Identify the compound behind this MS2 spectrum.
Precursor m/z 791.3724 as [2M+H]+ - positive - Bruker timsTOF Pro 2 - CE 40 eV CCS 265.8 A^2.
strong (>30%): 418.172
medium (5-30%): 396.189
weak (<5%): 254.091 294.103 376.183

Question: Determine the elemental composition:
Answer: C20H24F3N3O2
Question: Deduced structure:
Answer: CC(Cc1nc(CC(=O)NC2CCCCC2)no1)c1cccc(C(F)(F)F)c1
